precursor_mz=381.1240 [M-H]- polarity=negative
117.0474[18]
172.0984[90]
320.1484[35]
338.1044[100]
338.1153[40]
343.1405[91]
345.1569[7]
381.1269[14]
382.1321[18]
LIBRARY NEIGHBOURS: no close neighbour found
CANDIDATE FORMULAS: C11H25F2N2O8P (-1.0 ppm), C19H19ClN6O (+1.0 ppm), C8H22Cl2F2N10O (-2.7 ppm), C11H26Cl2F2N6S (+7.3 ppm), C11H20F2N8O3S (-9.0 ppm); 133 CHNOPSFCl formulas within 10 ppm
FORMULA: C19H19ClN6O
FRAGMENTS: 338.1153 C18H17ClN5-, 320.1484 C18H18N5O-, 172.0984 C11H12N2-
GROUPS: amide; secondary amine; benzene ring; pyrrolidine; aryl chloride
SMILES: C1(C(=O)NCc2nnnn2-c2ccccc2)CNCC1c1ccc(Cl)cc1
INSTRUMENT: Bruker timsTOF Pro 2
COLLISION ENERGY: 20 eV
CCS: 204.4
